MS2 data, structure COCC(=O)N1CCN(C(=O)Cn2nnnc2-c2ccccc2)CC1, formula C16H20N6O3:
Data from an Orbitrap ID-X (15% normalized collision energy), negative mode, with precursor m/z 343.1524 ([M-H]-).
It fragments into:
88.0400:4[C3H6NO2-] 97.0403:30 157.0976:100[C7H13N2O2-] 158.0476:4 212.1035:12 343.1522:7[C16H19N6O3-]
